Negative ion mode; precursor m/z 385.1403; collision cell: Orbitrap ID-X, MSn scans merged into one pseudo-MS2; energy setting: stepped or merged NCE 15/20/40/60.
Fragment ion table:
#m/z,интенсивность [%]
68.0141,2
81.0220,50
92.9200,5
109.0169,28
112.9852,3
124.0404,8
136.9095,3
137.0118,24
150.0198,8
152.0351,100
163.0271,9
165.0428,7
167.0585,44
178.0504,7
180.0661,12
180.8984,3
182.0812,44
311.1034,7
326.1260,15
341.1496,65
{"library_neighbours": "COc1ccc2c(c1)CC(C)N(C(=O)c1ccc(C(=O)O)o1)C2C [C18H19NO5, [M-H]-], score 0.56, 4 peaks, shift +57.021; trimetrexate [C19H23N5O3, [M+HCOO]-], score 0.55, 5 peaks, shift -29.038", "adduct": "[M-H]-", "formula": "C20H22N2O6", "smiles": "COc1cc(N2CC(CNC(=O)c3ccccc3)OC2=O)cc(OC)c1OC"}
